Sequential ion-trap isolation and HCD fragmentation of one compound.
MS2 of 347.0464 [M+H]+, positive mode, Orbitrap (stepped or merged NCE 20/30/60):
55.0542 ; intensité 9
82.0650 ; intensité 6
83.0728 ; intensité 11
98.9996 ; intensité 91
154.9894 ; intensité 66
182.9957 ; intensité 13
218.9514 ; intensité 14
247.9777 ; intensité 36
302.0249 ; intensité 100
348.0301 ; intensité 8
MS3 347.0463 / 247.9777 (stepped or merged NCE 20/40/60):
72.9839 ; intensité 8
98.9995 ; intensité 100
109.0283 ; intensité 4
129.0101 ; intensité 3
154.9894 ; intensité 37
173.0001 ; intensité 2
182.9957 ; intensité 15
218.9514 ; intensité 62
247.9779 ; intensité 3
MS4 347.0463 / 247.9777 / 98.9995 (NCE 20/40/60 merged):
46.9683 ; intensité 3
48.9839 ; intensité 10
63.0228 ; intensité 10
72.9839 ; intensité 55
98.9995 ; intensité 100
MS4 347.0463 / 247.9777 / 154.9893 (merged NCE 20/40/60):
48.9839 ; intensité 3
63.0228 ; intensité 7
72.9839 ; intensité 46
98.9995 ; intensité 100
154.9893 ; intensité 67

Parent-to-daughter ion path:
C13H16ClN2O5S+, minus C5H9NO gives C8H7ClNO4S+, minus CH3NO2S gives C7H4ClO2+
Formula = C13H15ClN2O5S
Smiles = NC(=O)C1CCCN(S(=O)(=O)c2ccc(C(=O)O)cc2Cl)C1
